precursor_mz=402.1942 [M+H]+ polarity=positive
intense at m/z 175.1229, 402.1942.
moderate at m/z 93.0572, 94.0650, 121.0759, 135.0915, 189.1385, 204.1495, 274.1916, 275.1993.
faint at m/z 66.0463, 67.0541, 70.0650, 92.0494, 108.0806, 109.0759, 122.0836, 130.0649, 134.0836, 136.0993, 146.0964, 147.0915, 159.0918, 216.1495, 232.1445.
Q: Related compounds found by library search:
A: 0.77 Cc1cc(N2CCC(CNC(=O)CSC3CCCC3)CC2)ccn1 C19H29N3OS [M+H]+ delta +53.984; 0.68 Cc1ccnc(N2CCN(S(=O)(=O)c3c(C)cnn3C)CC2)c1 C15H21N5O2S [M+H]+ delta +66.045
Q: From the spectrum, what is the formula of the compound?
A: C22H28ClN3O2
Q: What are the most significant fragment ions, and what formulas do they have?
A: 274.1916 C16H24N3O+, 204.1495 C12H18N3+, 189.1385 C12H17N2+, 175.1229 C11H15N2+, 135.0915 C8H11N2+, 121.0759 C7H9N2+, 94.0650 C6H8N+, 93.0572 C6H7N+
Q: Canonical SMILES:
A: Cc1cc(N2CCC(CNC(=O)C(C)(C)Oc3ccc(Cl)cc3)CC2)ccn1
Q: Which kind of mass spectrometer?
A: Orbitrap ID-X, MSn scans merged into one pseudo-MS2
Q: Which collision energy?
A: NCE 15/20/40/45/60 merged
